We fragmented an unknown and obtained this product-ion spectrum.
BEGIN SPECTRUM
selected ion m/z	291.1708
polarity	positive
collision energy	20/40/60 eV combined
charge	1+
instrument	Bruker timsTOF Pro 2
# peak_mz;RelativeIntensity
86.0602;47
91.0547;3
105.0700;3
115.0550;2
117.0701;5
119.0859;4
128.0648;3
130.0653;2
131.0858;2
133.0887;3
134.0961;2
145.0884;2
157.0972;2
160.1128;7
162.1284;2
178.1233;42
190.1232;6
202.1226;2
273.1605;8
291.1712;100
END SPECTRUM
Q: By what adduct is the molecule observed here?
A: [M+H]+
Q: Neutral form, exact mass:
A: 290.1630
Q: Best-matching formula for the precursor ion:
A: C16H23N2O3+
Q: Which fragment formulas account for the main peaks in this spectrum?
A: 273.1605 C16H21N2O2+; 178.1233 C11H16NO+; 86.0602 C4H8NO+
Q: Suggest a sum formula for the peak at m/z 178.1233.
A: C11H16NO+
Q: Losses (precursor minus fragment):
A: H2O (water) to 273.1605
Q: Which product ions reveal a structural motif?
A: 91.0547 = benzyl/tropylium
Q: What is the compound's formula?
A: C16H22N2O3
Q: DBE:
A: 7
Q: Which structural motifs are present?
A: amide; secondary amine; benzene ring; morpholine
Q: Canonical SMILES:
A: Cc1ccccc1C1CN(C(=O)C2CNCCO2)CCO1
